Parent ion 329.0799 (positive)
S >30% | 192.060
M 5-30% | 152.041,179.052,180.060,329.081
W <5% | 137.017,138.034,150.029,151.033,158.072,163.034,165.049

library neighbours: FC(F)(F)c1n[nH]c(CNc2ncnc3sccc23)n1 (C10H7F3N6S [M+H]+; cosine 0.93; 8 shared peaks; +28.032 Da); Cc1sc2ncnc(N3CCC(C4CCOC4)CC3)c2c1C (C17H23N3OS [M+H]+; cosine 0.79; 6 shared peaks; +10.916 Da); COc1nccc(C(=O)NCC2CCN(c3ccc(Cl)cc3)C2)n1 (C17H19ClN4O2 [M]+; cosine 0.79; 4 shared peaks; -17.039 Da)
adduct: [M+H]+
formula: C12H11F3N6S
fragments: 192.060 C9H10N3S+; 180.060 C8H10N3S+; 165.049 C8H9N2S+; 163.034 C8H7N2S+
rdbe: 9
smiles: Cc1sc2ncnc(NCc3nc(C(F)(F)F)n[nH]3)c2c1C
instrument: Bruker timsTOF Pro 2
collision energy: 40 eV
ccs: 171.7
